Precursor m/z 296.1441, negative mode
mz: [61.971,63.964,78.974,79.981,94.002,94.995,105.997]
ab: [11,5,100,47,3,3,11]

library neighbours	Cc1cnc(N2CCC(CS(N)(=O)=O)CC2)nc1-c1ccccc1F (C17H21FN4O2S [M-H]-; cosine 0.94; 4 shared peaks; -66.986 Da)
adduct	[M-H]-
neutral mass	297.1511
formula	C14H23N3O2S
smiles	CCC1CN(C)c2ccccc2CN1CCS(N)(=O)=O
name	2-(3-ethyl-1-methyl-2,3,4,5-tetrahydro-1H-1,4-benzodiazepin-4-yl)ethane-1-sulfonamide
instrument	Bruker timsTOF Pro 2
collision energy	60 eV
ccs	173.6
